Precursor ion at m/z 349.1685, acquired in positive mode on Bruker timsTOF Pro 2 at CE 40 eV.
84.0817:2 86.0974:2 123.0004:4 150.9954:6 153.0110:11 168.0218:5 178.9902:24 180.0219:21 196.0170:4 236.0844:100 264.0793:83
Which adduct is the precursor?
[M+H]+
What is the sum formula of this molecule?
C19H25ClN2O2
Which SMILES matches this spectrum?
O=C(Cc1c(Cl)cccc1C(=O)N1CCCCC1)N1CCCCC1
